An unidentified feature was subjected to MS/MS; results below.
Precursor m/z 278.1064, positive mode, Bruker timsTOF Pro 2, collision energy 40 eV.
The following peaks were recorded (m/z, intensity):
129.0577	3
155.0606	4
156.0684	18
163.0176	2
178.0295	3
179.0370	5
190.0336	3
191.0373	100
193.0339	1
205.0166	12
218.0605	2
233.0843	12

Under [M+H]+, neutral M equals 278.1064 - 1.0073 = 277.0991 Da.
Formula: C14H16ClN3O, +3.4 ppm, RDBE 8 (one of 26 candidates at 10 ppm).
Fragment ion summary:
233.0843 C13H14ClN2+, loss of formamide (or NH3 + CO) (CH3NO)
191.0373 C10H8ClN2+, loss of C4H9NO
179.0370 C9H8ClN2+, loss of C5H9NO
156.0684 C10H8N2+, loss of C4H9ClNO
155.0606 C10H7N2+, loss of C4H10ClNO
Possible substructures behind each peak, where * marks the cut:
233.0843 *C(C)(C)CNc1ccnc2cc(Cl)ccc12
191.0373 *CNc1ccnc2cc(Cl)ccc12
179.0370 *Nc1ccnc2cc(Cl)ccc12
156.0684 *CNc1ccnc2cc(*)ccc12
Conclusion: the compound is CC(C)(CNc1ccnc2cc(Cl)ccc12)C(N)=O, formula C14H16ClN3O.
